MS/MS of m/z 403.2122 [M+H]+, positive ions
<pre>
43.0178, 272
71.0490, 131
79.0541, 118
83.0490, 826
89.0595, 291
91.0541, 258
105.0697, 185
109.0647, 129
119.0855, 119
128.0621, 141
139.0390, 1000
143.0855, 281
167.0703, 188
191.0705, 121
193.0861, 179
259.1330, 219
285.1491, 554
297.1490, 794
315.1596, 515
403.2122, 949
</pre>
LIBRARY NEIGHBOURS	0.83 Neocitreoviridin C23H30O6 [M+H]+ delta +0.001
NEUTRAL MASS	402.2042
CANDIDATE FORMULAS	C15H32ClFN4O5 (+1.0 ppm), C23H30O6 (+1.7 ppm), C16H28ClFN8O (-2.3 ppm), C19H29F3N4S (-3.9 ppm), C17H31N4O5P (+4.3 ppm); 48 CHNOPSFCl formulas within 5 ppm
FORMULA	C23H30O6
FRAGMENTS	315.1596 C19H23O4+, 297.1490 C19H21O3+, 285.1491 C18H21O3+, 139.0390 C7H7O3+, 83.0490 C5H7O+
CLASS	Organoheterocyclic compounds > Pyrans > Pyranones and derivatives
NP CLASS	Polyketides; Linear polyketides; Linear polyenes
GROUPS	alcohol, methoxy
SMILES	COc1cc(C=CC=CC=CC(C)=CC2(C)OC(C)C(C)(O)C2O)oc(=O)c1C
REPORTED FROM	Aspergillus terreus
INSTRUMENT	Orbitrap ID-X
COLLISION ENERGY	NCE 20/30/60 merged
